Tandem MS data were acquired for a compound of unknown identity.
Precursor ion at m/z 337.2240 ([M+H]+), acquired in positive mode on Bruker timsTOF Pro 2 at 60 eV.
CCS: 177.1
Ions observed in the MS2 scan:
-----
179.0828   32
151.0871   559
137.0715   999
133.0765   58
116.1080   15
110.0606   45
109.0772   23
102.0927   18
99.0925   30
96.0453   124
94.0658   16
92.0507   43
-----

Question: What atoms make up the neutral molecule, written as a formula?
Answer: C17H28N4O3
Question: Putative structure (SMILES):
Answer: Cc1nc(C)[nH]c(=O)c1CCC(=O)N1CCCN(CCOC)CC1
